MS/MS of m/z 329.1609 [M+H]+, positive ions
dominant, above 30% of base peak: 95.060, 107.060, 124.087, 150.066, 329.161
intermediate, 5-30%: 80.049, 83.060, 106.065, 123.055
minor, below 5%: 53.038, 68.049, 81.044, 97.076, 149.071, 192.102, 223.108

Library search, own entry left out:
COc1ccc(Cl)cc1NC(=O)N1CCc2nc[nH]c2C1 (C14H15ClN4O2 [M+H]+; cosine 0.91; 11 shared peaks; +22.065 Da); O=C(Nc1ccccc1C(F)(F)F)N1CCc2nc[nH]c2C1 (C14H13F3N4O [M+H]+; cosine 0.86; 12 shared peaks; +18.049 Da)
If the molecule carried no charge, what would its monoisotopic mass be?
328.1535
Formula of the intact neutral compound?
C17H20N4O3
Determine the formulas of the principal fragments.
150.066 C7H8N3O+, 124.087 C6H10N3+, 107.060 C6H7N2+, 106.065 C7H8N+, 95.060 C5H7N2+, 83.060 C4H7N2+, 81.044 C4H5N2+, 80.049 C5H6N+
Compound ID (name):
ETHYL 2-[4-({1H,4H,5H,6H,7H-IMIDAZO[4,5-C]PYRIDINE-5-CARBONYL}AMINO)PHENYL]ACETATE
Translate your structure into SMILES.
CCOC(=O)Cc1ccc(NC(=O)N2CCc3nc[nH]c3C2)cc1
Instrument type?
Orbitrap ID-X
Collision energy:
NCE 20/30/60 merged
